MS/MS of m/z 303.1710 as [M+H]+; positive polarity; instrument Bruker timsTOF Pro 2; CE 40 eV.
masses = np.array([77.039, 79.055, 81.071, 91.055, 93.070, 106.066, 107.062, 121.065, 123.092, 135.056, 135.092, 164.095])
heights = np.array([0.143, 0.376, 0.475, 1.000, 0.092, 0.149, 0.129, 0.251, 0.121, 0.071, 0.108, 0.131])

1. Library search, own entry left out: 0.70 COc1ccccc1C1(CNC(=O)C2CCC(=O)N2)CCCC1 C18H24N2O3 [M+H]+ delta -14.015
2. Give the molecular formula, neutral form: C17H22N2O3
3. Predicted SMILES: COCC1(c2noc(COc3ccccc3C)n2)CCCC1
